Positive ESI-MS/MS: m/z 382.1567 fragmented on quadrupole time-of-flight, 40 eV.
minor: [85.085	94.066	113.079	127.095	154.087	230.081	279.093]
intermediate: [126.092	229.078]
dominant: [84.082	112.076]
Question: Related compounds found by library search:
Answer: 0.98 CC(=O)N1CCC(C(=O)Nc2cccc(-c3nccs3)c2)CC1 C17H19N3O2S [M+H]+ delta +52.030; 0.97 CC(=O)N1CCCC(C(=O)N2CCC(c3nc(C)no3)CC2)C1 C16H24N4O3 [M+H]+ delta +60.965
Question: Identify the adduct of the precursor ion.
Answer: [M+H]+
Question: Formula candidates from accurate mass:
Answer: C21H20FN3O3 (+1.5 ppm), C9H23F3N7O4P (-1.8 ppm), C18H24ClF4NO (+3.1 ppm), C15H28ClF4NOS (-5.8 ppm); 100 CHNOPSFCl formulas within 10 ppm
Question: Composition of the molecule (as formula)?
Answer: C21H20FN3O3
Question: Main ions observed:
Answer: 229.078 C13H10FN2O+, 126.092 C7H12NO+, 112.076 C6H10NO+, 84.082 C5H10N+
Question: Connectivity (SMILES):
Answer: CC(=O)N1CCC(C(=O)Nc2ccc3nc(-c4ccc(F)cc4)oc3c2)CC1
